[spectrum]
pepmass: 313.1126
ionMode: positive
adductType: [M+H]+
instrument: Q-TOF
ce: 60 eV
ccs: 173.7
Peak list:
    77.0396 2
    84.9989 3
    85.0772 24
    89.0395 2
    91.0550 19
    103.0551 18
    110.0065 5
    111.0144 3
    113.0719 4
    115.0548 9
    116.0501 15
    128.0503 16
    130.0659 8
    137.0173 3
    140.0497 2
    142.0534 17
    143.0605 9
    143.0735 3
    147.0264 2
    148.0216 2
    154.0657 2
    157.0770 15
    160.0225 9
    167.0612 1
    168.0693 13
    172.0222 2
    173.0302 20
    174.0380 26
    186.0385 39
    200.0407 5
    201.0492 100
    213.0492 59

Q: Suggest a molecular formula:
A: C16H16N4OS
Q: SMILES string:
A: N1CCN(Cc2c(-c3ccccc3)nc3sccn23)CC1=O
Q: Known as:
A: 4-({6-phenylimidazo[2,1-b][1,3]thiazol-5-yl}methyl)piperazin-2-one
